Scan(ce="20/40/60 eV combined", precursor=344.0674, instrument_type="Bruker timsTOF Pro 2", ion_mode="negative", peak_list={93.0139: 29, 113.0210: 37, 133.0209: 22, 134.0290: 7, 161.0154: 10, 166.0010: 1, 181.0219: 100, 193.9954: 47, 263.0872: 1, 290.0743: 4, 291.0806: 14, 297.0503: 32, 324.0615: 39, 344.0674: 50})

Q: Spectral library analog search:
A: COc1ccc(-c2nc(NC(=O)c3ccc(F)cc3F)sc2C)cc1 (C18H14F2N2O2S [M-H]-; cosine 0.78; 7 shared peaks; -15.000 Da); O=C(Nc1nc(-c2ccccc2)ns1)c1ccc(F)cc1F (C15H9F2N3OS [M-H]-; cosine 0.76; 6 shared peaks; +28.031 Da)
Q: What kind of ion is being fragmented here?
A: [M-H]-
Q: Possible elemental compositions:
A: C17H13F2N3OS (-0.2 ppm), C14H14F3N3O2S (-3.5 ppm), C12H8FN9O3 (+3.7 ppm), C13H22Cl2FNO2S (+4.2 ppm); 99 CHNOPSFCl formulas within 10 ppm
Q: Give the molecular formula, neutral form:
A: C17H13F2N3OS
Q: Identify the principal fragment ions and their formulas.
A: 324.0615 C17H11FN3OS-; 297.0503 C16H10FN2OS-; 113.0210 C6H3F2-
Q: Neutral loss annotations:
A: FH (hydrogen fluoride) to 324.0615
Q: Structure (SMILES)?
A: Cc1ccc(-c2nnc(NC(=O)c3ccc(F)cc3F)s2)c(C)c1
Q: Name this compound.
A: N-[5-(2,4-dimethylphenyl)-1,3,4-thiadiazol-2-yl]-2,4-difluorobenzamide
